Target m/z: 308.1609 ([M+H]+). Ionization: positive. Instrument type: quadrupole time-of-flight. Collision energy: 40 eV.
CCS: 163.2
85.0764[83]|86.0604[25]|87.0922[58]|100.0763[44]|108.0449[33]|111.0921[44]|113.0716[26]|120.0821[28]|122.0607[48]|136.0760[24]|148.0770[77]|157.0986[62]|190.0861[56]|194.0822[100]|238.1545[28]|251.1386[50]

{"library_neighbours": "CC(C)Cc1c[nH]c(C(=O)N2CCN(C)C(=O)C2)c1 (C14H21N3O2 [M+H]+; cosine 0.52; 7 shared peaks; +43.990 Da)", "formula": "C15H21N3O4", "fragments": "251.1386 C13H19N2O3+; 194.0822 C10H12NO3+; 190.0861 C11H12NO2+; 157.0986 C7H13N2O2+; 148.0770 C9H10NO+; 122.0607 C7H8NO+; 87.0922 C4H11N2+; 85.0764 C4H9N2+", "rdbe": "7", "smiles": "C(C)(=O)Nc1ccc(OCC(O)CN2CCNC(=O)C2)cc1"}
